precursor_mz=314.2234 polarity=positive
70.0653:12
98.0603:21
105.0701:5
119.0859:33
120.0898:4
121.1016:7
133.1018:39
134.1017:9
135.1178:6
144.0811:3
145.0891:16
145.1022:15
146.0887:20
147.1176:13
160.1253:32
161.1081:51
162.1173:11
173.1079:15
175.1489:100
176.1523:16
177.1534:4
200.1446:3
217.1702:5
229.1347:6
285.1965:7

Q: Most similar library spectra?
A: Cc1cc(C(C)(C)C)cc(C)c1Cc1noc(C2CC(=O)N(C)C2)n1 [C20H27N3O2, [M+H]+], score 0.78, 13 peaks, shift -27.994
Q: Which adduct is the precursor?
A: [M+H]+
Q: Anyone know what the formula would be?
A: C19H27N3O
Q: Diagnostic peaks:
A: 70.0653 = pyrrolinium (proline/pyrrolidine immonium)
Q: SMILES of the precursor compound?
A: CC(C)(C)c1cc(C)c(Cc2noc(C3CCNC3)n2)c(C)c1
Q: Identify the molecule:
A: 3-[(4-tert-butyl-2,6-dimethylphenyl)methyl]-5-[(3S)-pyrrolidin-3-yl]-1,2,4-oxadiazole
Q: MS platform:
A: Bruker timsTOF Pro 2
Q: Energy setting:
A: 40 eV
Q: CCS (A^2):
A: 181.5
